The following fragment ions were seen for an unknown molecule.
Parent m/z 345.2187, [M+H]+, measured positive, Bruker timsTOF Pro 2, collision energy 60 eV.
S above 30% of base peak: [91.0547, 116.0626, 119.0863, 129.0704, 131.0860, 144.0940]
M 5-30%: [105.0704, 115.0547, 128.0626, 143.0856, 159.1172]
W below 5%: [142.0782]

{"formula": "C20H28N2O3", "smiles": "COC(=O)N1CCCN(C(=O)C2(c3cc(C)cc(C)c3)CCC2)CC1"}
